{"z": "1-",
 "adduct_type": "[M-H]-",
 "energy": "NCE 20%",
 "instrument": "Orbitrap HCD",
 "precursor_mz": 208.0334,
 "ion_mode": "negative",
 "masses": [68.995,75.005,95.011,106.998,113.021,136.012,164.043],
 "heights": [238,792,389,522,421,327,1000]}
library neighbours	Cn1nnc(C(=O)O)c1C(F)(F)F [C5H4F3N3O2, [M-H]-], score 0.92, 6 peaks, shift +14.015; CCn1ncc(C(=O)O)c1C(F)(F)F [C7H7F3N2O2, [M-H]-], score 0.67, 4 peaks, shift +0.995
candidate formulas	C11H9ClFN (-0.4 ppm), C6H6F3N3O2 (-2.6 ppm), C9H5F2N3O (+2.9 ppm), C7H10F2NO2P (-5.0 ppm)
formula	C6H6F3N3O2
fragments	164.043 C5H5F3N3-; 136.012 C3HF3N3-; 68.995 CF3-
rdbe	4
smiles	CCn1nnc(C(=O)O)c1C(F)(F)F
